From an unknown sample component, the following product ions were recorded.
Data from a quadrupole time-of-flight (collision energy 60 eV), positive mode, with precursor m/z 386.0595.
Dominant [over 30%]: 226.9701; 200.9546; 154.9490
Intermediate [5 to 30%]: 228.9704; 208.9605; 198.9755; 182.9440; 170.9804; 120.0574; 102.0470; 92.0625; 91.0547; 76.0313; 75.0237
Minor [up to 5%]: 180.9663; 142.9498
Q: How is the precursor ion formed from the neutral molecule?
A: [M+H]+
Q: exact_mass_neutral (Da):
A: 385.0525
Q: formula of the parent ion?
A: C16H21BrNO5+
Q: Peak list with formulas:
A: 226.9701 C9H8BrO2+, 200.9546 C7H6BrO2+, 154.9490 C6H4Br+
Q: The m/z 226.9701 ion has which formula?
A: C9H8BrO2+
Q: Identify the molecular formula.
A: C16H20BrNO5
Q: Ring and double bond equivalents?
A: 7
Q: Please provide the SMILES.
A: O=C(O)CC1(NCc2cc3c(cc2Br)OCCO3)CCOCC1
Q: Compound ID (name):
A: 2-(4-{[(7-bromo-2,3-dihydro-1,4-benzodioxin-6-yl)methyl]amino}oxan-4-yl)acetic acid
